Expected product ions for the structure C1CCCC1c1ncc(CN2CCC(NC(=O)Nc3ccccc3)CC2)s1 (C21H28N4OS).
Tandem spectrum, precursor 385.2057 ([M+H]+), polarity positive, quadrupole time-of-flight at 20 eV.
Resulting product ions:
Large (>30%): 385.207 [C21H29N4OS+] / 166.069 [C9H12NS+]. Medium (5-30%): 292.149 [C15H22N3OS+] / 266.170 [C14H24N3S+] / 259.127. Small (<5%): 220.145 [C12H18N3O+].
